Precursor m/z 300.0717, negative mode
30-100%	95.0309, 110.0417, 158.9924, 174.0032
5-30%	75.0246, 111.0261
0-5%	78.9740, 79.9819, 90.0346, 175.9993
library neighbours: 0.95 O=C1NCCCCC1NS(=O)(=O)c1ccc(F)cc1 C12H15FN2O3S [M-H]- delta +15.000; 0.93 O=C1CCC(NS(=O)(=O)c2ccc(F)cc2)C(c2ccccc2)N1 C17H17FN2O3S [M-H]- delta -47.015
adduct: [M-H]-
candidate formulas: C13H16FNO4S (+1.9 ppm), C12H15NO8 (-2.6 ppm), C13H11N5O4 (-7.1 ppm), C9H9F6N5 (+9.2 ppm); 42 CHNOPSFCl formulas within 10 ppm
formula: C13H16FNO4S
fragments: 174.0032 C6H5FNO2S-; 158.9924 C6H4FO2S-; 95.0309 C6H4F-
smiles: O=C(O)C1(NS(=O)(=O)c2cccc(F)c2)CCCCC1
instrument: Bruker timsTOF Pro 2
collision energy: 40 eV
ccs: 163.7
